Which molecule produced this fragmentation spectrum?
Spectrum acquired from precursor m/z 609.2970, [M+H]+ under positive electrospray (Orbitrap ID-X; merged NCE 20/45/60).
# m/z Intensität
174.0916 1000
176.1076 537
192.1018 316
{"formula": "C37H40N2O6", "smiles": "COc1cc2c3cc1Oc1c(OC)c(OC)cc4c1C(Cc1ccc(O)c(c1)Oc1ccc(cc1)CC3N(C)CC2)N(C)CC4", "name": "Berbamine"}
